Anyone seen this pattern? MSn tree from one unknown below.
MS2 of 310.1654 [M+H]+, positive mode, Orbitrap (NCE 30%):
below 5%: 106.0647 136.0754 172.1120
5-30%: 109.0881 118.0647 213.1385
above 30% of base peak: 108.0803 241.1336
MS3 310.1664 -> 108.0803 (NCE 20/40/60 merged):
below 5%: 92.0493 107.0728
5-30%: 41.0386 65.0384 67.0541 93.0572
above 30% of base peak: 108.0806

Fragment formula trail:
C17H20N5O+ -(C10H10N4O)-> C7H10N+
formula	C17H19N5O
smiles	Cc1ccc(C)n1CC(=O)Nc1ccc(Cn2cncn2)cc1
